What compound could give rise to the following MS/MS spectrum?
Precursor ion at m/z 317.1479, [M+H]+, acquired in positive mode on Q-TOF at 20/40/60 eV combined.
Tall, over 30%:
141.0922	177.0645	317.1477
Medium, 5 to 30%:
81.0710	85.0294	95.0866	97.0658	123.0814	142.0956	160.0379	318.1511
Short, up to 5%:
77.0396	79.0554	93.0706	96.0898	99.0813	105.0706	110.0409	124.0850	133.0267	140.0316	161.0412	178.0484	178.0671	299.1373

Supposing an [M+H]+ ion, M works out to 317.1479 - 1.0073 = 316.1406 Da.
Accurate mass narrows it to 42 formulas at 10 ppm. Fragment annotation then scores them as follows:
C10H17FN8O3 -0.4 ppm, 98%
C11H21N6O3P -2.1 ppm, 97%
C15H19F3N2O2 +2.4 ppm, 95%
C12H21ClN6O2 -2.6 ppm, 96%
C13H16N8O2 +3.2 ppm, 97%
Both C15H19F3N2O2 and C10H17FN8O3 annotate the same product ions, yet the formula is C15H19F3N2O2 (+2.4 ppm, RDBE 6).
Major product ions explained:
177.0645 C7H8F3N2+, loss of C8H12O2
160.0379 C7H5F3N+, loss of C8H15NO2
141.0922 C8H13O2+, loss of C7H7F3N2
97.0658 C6H9O+, loss of C9H11F3N2O
95.0866 C7H11+, loss of C8H9F3N2O2
85.0294 C4H5O2+, loss of C11H15F3N2
81.0710 C6H9+, loss of C9H11F3N2O2
Here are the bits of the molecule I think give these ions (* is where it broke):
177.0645 *NCc1cccc(C(F)(F)F)n1
160.0379 *Cc1cccc(C(F)(F)F)n1
141.0922 *C(=O)CCC1CCCCO1
97.0658 *CC1CCCCO1
The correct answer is 3-(oxan-2-yl)-N-{[6-(trifluoromethyl)pyridin-2-yl]methyl}propanamide, C15H19F3N2O2, SMILES O=C(CCC1CCCCO1)NCc1cccc(C(F)(F)F)n1.
